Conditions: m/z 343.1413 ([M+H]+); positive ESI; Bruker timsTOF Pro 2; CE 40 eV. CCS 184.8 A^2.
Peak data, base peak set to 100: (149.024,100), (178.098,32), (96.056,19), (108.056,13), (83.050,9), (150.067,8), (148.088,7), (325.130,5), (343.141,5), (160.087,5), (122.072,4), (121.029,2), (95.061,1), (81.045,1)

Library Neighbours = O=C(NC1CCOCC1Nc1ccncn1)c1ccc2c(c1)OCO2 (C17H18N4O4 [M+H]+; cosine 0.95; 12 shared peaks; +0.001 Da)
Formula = C17H18N4O4
Precursor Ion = C17H19N4O4+
Fragments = 325.130 C17H17N4O3+, 178.098 C9H12N3O+, 150.067 C7H8N3O+, 149.024 C8H5O3+, 148.088 C8H10N3+, 108.056 C5H6N3+, 96.056 C4H6N3+, 83.050 C5H7O+
Groups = amide, benzene ring, pyrimidine
Smiles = O=C(NC1CCOCC1Nc1ccncn1)c1cccc2c1OCO2
